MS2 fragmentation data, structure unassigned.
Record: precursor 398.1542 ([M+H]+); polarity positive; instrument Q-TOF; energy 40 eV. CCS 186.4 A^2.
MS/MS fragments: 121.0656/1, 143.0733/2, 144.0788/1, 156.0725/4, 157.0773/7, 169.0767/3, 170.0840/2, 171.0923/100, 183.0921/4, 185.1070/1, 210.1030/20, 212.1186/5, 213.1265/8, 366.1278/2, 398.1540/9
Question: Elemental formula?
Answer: C21H23N3O3S
Question: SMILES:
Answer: c1(S(=O)(=O)N2CCN(c3cncc4ccccc34)CC2)cccc(COC)c1
